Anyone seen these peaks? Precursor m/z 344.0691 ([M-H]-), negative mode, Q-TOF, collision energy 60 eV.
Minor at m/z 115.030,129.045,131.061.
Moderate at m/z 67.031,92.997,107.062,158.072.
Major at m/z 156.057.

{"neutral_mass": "345.0759", "precursor_ion": "C14H13F3N3O2S-", "fragments": "158.072 C9H8N3-; 156.057 C9H6N3-; 92.997 C3F3-", "formula": "C14H14F3N3O2S", "rdbe": "8", "groups": "aniline nitrogen, sulfonamide, benzene ring, imidazole, trifluoromethyl", "smiles": "O=S(=O)(CC1(C(F)(F)F)CC1)Nc1cccc(-n2ccnc2)c1"}
